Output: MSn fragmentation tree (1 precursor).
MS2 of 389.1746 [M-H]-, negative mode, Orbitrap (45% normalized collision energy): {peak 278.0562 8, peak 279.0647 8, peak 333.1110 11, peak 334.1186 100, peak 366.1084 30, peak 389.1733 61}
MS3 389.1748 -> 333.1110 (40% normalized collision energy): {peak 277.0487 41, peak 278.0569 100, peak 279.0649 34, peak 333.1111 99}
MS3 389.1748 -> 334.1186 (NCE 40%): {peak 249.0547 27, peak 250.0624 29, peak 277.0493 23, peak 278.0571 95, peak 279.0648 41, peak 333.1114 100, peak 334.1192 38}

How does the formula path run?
C25H25O4- -(C4H8)-> C21H17O4-
C25H25O4- -(C4H7)-> C21H18O4-
What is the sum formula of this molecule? C25H26O4. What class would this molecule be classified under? Phenylpropanoids and polyketides > Isoflavonoids > Isoflav-2-enes. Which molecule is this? Erysubin f. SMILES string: CC(C)=CCc1cc(-c2coc3c(CC=C(C)C)c(O)ccc3c2=O)ccc1O. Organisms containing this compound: Erythrina poeppigiana, Erythrina variegata, Erythrina suberosa, among others.
